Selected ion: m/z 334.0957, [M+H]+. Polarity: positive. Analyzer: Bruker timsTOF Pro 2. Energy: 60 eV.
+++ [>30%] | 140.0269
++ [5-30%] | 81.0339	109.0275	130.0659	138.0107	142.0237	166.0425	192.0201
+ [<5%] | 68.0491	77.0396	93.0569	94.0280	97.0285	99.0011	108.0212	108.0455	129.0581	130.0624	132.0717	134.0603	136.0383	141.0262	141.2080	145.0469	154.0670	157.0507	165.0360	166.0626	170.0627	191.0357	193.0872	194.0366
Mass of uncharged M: 333.0880
MolecularFormula: C16H16ClN3O3
Title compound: 5-(aminomethyl)-N-[1-(2-chlorophenyl)-2-oxopyrrolidin-3-yl]furan-2-carboxamide
Top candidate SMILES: NCc1ccc(C(=O)NC2CCN(c3ccccc3Cl)C2=O)o1
